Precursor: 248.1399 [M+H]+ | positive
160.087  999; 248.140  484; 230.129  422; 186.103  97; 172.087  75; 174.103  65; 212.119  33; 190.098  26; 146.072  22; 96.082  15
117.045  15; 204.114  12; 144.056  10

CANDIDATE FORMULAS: C13H17N3O2 (+2.2 ppm), C10H18FN3O3 (-2.4 ppm), C12H22ClNO2 (-5.2 ppm), C8H18ClN7 (+5.7 ppm), C8H17F4N3O (+7.5 ppm); 6 CHNOPSFCl formulas within 10 ppm
FORMULA: C13H17N3O2
PRECURSOR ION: C13H18N3O2+
SMILES: Cc1nc(N2CCOC(C(C)O)C2)ccc1C#N
NAME: 6-[2-(1-hydroxyethyl)morpholin-4-yl]-2-methylpyridine-3-carbonitrile
INSTRUMENT: Bruker timsTOF Pro 2
COLLISION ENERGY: 20 eV
CCS: 156.5
